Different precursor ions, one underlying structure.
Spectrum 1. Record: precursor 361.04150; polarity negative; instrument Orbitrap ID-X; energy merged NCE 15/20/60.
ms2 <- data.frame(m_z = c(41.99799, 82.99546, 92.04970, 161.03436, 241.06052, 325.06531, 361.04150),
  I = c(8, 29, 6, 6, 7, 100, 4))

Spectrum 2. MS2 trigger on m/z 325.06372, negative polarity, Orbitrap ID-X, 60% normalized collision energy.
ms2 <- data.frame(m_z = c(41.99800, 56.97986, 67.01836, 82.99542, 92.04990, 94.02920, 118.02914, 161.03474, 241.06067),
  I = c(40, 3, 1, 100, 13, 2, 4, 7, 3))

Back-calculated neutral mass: 326.0721 from 361.04150 as [M+Cl]-; 326.0710 from 325.06372 as [M-H]-.
Q: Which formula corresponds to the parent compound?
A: C17H14N2O3S
Q: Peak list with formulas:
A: from the [M+Cl]- precursor, 325.06531 C17H13N2O3S-; 241.06052 C13H9N2O3-; 82.99546 C4H3S-; 41.99799 CNO-
Q: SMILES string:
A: c1ccoc1CNC(=O)c1cccc(NC(=O)c2cccs2)c1
